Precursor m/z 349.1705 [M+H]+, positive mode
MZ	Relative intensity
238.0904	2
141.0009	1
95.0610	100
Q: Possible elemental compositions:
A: C14H23ClF2N6 (-2.5 ppm), C17H24N4O2S (+3.5 ppm), C12H24F4N4OS (+7.3 ppm), C19H25ClN2O2 (+7.9 ppm); 53 CHNOPSFCl formulas within 10 ppm
Q: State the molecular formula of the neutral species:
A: C17H24N4O2S
Q: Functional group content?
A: secondary amine, sulfonamide, benzene ring, piperidine, pyrazole
Q: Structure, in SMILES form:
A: Cn1nccc1CNCC1CCN(S(=O)(=O)c2ccccc2)CC1
Q: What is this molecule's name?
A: {[1-(benzenesulfonyl)piperidin-4-yl]methyl}[(1-methyl-1H-pyrazol-5-yl)methyl]amine
Q: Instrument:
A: Bruker timsTOF Pro 2
Q: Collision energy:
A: 40 eV
Q: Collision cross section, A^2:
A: 179.5
